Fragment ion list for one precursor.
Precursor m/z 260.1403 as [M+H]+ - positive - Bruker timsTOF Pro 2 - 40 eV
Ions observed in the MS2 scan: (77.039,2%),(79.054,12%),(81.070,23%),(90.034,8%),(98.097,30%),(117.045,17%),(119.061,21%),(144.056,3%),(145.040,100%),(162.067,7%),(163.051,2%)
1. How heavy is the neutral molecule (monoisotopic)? 259.1321
2. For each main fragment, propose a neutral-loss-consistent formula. 162.067 C8H8N3O+, 145.040 C8H5N2O+, 119.061 C7H7N2+, 117.045 C7H5N2+, 98.097 C6H12N+, 90.034 C6H4N+, 81.070 C6H9+, 79.054 C6H7+
3. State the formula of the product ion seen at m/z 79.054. C6H7+
4. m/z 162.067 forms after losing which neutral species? C6H10O
5. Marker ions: 77.039 = phenyl
6. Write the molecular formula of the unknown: C14H17N3O2
7. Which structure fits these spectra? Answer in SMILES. O=C(NC1CCCCC1O)c1nc2ccccc2[nH]1
